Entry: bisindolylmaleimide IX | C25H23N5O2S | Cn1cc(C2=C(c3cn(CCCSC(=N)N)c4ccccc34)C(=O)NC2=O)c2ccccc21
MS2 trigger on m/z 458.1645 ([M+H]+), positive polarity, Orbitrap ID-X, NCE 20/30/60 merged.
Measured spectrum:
[
106.065 = 25
118.065 = 31 <C8H8N+>
119.086 = 34
169.076 = 40 <C11H9N2+>
170.097 = 26
180.081 = 26
252.057 = 37
282.117 = 24 <C20H14N2+>
283.124 = 79 <C20H15N2+>
309.140 = 23
311.118 = 28 <C21H15N2O+>
311.155 = 38 <C22H19N2+>
348.060 = 91
354.123 = 24 <C22H16N3O2+>
382.156 = 64 <C24H20N3O2+>
416.142 = 25 <C24H22N3O2S+>
417.119 = 100
441.139 = 53 <C25H21N4O2S+>
458.166 = 70 <C25H24N5O2S+>
]
